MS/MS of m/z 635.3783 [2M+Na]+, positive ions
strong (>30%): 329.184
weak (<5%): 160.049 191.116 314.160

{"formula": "C17H26N2O3", "fragments": "329.184 C17H26N2NaO3+", "smiles": "C(CC(=O)N1CCC(N)CC1C)Oc1ccc(C)cc1OC", "instrument": "Bruker timsTOF Pro 2", "collision_energy": "60 eV", "ccs": "251.5"}
